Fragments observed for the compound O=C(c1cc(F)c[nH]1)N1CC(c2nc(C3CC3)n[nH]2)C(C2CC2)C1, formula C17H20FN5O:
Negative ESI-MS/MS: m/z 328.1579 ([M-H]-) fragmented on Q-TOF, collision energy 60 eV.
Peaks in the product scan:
121.065	5	C8H9O-
134.072	17	C7H8N3-
147.068	3	C7H7N4-
147.081	5
158.072	10	C9H8N3-
161.098	2
172.088	16	C10H10N3-
174.104	100	C10H12N3-
215.130	3	C12H15N4-
217.146	35	C12H17N4-
